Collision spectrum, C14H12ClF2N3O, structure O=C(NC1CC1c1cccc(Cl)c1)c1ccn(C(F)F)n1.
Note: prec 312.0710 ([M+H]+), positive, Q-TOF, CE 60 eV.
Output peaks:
above 30% of base peak: 95.0246 [C4H3N2O+]
5-30%: 115.0548 [C9H7+], 116.0625 [C4H7FN3+], 145.0217
below 5%: 89.0395, 125.0162
Collision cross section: 174.3
